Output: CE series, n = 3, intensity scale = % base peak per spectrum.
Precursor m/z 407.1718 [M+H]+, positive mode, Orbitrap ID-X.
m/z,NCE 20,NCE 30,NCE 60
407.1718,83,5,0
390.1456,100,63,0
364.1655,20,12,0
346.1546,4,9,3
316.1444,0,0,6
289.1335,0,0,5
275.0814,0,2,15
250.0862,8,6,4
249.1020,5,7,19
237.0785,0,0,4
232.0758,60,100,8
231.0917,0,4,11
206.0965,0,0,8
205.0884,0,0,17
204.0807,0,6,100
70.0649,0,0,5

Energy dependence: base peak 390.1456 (C22H20N3O4+) at low CE -> 204.0807 (C15H10N+) at high CE.
1. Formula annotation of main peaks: 390.1456 C22H20N3O4+, 364.1655 C21H22N3O3+, 275.0814 C17H11N2O2+, 249.1020 C16H13N2O+, 232.0758 C16H10NO+, 231.0917 C16H11N2+, 205.0884 C15H11N+, 204.0807 C15H10N+
2. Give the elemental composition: C22H22N4O4
3. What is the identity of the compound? EiM08-12208
4. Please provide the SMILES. NC(=O)NCCCC(NC(=O)c1cc(-c2ccccc2)nc2ccccc12)C(=O)O
